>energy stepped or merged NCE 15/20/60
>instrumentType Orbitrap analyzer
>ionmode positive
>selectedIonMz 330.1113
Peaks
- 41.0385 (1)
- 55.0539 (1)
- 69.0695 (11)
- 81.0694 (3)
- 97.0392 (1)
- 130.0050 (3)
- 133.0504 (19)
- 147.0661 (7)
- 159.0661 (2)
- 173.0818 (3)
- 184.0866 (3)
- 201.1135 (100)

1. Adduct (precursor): [M+H]+
2. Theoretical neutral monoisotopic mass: 329.1043
3. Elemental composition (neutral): C16H16ClN5O
4. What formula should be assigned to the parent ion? C16H17ClN5O+
5. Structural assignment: N#Cc1nccnc1N1CCC(COc2ccncc2Cl)CC1
